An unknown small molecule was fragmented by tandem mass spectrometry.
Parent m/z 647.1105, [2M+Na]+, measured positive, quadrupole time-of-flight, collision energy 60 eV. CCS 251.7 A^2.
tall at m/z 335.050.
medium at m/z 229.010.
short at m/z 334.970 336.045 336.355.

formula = C13H16N2O3S2
smiles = CN(C1(CO)CCC1)S(=O)(=O)c1cnc2ccsc2c1
